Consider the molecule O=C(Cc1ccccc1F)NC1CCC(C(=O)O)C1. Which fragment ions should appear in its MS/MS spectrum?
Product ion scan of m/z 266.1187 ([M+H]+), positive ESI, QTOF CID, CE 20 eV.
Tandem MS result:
109.0456 10 C7H6F+
112.0765 100 C6H10NO+
130.0870 8 C6H12NO2+
154.0674 5 C8H9FNO+
220.1142 7 C13H15FNO+
266.1189 8 C14H17FNO3+
CCS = 156.9
